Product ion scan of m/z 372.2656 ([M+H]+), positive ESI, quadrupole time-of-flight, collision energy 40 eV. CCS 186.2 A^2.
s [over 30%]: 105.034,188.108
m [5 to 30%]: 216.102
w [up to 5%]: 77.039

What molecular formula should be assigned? C22H33N3O2
Top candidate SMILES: CN(C)CCC1CCN(C(=O)C2CCCCN2C(=O)c2ccccc2)CC1
